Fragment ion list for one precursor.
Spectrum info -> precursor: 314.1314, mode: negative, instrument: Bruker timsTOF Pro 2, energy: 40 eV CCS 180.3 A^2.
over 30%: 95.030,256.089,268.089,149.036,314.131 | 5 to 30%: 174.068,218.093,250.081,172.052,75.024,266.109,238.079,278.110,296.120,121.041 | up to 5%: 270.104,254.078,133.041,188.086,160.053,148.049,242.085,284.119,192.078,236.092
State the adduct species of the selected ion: [M-H]-. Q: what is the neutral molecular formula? C17H18FN3O2. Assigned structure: Cc1nc(N2CCOCC2)ccc1NC(=O)c1cccc(F)c1.
